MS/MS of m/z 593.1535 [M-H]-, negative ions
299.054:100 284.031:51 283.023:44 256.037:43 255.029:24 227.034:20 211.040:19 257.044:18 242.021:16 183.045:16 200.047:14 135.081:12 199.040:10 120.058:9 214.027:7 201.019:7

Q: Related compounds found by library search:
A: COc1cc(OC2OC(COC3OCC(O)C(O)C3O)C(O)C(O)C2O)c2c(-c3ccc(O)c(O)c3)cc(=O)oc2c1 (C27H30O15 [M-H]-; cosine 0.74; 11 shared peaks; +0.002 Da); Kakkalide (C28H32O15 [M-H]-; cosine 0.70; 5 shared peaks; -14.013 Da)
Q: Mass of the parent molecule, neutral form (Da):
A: 594.1585
Q: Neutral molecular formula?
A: C27H30O15
Q: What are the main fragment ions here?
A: 299.054 C16H11O6-, 284.031 C15H8O6-, 283.023 C15H7O6-, 257.044 C14H9O5-, 256.037 C14H8O5-, 255.029 C14H7O5-, 242.021 C13H6O5-, 227.034 C13H7O4-
Q: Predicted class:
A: Phenylpropanoids and polyketides > Coumarins and derivatives > Coumarin glycosides
Q: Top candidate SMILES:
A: COc1cc(OC2OC(COC3OCC(O)(CO)C3O)C(O)C(O)C2O)c2c(-c3ccc(O)c(O)c3)cc(=O)oc2c1
Q: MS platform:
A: Orbitrap ID-X, MSn scans merged into one pseudo-MS2
Q: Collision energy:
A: NCE 20/30/40/60 merged
